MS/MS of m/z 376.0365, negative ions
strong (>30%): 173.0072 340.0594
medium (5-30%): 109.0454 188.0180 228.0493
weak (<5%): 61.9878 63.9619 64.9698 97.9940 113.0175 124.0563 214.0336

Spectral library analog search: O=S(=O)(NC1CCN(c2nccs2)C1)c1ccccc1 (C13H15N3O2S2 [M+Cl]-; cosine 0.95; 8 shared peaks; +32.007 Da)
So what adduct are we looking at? [M+Cl]-
Possible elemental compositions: C14H16FN3O2S2 (+0.9 ppm), C11H20ClF4NS2 (+2.7 ppm), C9H8F5N7O2 (+3.3 ppm), C9H17ClFN7S2 (+3.4 ppm); 51 CHNOPSFCl formulas within 5 ppm
Proposed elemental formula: C14H16FN3O2S2
Output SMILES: c1cnc(N2CCC(NS(=O)(=O)c3ccc(F)c(C)c3)C2)s1
MS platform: Orbitrap ID-X
Energy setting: NCE 15/20/60 merged
